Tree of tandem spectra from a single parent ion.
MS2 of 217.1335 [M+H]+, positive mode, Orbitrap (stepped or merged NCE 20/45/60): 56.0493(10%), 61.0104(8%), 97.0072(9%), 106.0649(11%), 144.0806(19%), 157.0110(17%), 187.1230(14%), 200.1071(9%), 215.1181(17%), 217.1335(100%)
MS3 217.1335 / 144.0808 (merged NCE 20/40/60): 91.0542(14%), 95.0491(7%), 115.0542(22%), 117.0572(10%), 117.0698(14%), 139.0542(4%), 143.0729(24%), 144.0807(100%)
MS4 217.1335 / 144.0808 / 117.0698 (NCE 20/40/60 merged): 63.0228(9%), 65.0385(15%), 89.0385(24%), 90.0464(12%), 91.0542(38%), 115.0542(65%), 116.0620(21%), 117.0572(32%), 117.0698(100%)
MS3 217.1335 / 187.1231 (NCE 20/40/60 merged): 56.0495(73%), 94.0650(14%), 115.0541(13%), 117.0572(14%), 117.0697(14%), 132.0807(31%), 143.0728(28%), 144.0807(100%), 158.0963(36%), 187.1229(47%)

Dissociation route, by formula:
C13H17N2O+, minus C3H7NO gives C10H10N+, minus CHN gives C9H9+
C13H17N2O+, minus CH2O gives C12H15N2+
- Which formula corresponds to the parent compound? C13H16N2O
- Canonical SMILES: O=C1Nc2ccccc2CC12CCNCC2
